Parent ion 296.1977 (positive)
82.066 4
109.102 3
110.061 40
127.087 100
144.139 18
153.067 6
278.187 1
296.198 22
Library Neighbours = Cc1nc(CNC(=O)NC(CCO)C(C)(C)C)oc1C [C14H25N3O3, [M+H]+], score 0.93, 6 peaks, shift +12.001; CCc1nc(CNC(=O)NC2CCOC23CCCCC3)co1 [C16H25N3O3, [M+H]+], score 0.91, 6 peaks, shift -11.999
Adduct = [M+H]+
Neutral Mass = 295.1896
Formula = C15H25N3O3
Fragments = 153.067 C7H9N2O2+, 144.139 C8H18NO+, 127.087 C6H11N2O+, 110.061 C6H8NO+, 82.066 C5H8N+
Smiles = C(C)c1nc(CNC(=O)NCC2CCCC(C)(C)O2)co1
Instrument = Bruker timsTOF Pro 2
Collision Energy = 20 eV
Ccs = 170.2
